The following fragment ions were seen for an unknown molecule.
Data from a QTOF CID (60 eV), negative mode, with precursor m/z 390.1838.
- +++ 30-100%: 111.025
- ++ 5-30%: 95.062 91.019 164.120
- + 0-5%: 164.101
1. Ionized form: [M+HCOO]-
2. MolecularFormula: C19H24FN3O2
3. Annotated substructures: amide, benzene ring, piperidine, pyrazole, aryl fluoride
4. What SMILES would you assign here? c1(C2CCCN(C(=O)CCCOc3cccc(F)c3)C2)cc(C)[nH]n1
